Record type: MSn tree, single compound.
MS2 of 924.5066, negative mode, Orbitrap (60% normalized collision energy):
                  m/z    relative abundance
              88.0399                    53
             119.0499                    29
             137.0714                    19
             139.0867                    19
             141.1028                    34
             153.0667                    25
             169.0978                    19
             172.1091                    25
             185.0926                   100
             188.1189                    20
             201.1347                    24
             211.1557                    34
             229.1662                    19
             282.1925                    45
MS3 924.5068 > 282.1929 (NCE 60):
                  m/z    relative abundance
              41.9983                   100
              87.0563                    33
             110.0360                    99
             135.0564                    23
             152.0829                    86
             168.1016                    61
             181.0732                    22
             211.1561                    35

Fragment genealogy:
C43H66N13O10- -(C30H42N8O8)-> C13H24N5O2-
1. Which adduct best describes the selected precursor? [M-H]-
2. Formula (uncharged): C43H67N13O10
3. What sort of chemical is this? Organic Polymers > Polypeptides
4. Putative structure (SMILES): CCC(C)C(NC(=O)C(Cc1ccc(O)cc1)NC(=O)C(NC(=O)C(CCCN=C(N)N)NC(=O)CNC)C(C)C)C(=O)NC(Cc1cnc[nH]1)C(=O)N1CCCC1C(=O)NC(C)C(=O)O
